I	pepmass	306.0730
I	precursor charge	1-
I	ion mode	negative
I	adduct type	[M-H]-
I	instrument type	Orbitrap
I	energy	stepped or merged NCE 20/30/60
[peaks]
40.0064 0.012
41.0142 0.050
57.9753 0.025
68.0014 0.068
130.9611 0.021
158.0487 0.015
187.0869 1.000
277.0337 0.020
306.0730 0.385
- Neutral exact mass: 307.0813
- Which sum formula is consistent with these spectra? C14H17N3OS2
- RDBE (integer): 8
- Assigned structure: CCSc1nnc(NC(=O)C(CC)c2ccccc2)s1
